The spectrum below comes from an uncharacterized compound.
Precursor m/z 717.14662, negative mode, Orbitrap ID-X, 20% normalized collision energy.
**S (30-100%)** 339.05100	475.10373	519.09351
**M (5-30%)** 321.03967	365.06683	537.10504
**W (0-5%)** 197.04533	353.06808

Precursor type [M-H]-; M(neutral) = 717.14662 + 1.0073 = 718.1539 Da.
Filtering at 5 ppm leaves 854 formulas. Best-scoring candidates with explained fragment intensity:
C32H27ClN8O10 0.0 ppm, 100%
C29H30N6O14S -0.2 ppm, 100%
C36H30O16 +0.7 ppm, 100%
Result: C36H30O16 (+0.7 ppm, RDBE 22). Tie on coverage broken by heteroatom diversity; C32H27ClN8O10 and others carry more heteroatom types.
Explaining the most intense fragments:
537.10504 C27H21O12-, loss of C9H8O4
519.09351 C27H19O11-, loss of C9H10O5
475.10373 C26H19O9-, loss of C10H10O7
365.06683 C20H13O7-, loss of C16H16O9
339.05100 C18H11O7-, loss of C18H18O9
321.03967 C18H9O6-, loss of C18H20O10
197.04533 C9H9O5-, loss of C27H20O11
Solution: Rabdosiin (C36H30O16), SMILES O=C(OC(Cc1ccc(O)c(O)c1)C(=O)O)C1=Cc2cc(O)c(O)cc2C(c2ccc(O)c(O)c2)C1C(=O)OC(Cc1ccc(O)c(O)c1)C(=O)O.
What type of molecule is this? Lignans, neolignans and related compounds / Aryltetralin lignans
Which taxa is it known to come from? Arnebia euchroma, Salvia yunnanensis, Lithospermum erythrorhizon, Isodon japonicus
